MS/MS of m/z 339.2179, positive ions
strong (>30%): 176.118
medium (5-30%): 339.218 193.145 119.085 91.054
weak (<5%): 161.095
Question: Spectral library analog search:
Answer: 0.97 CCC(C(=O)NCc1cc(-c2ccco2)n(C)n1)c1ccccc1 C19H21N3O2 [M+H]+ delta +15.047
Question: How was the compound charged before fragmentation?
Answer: [M+H]+
Question: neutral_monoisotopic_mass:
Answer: 338.2107
Question: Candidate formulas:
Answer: C20H26N4O (-0.1 ppm), C10H24F2N10O (+1.1 ppm), C17H35FOS2 (-2.1 ppm), C15H26F4N4 (+3.7 ppm), C19H30O5 (+3.8 ppm); 12 CHNOPSFCl formulas within 5 ppm
Question: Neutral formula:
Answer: C20H26N4O
Question: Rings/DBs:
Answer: 10
Question: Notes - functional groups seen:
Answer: amide; benzene ring; pyrimidine
Question: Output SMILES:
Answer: CCC(C(=O)NC1CCc2nc(N(C)C)ncc2C1)c1ccccc1
Question: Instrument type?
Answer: Orbitrap ID-X
Question: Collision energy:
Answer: NCE 45%
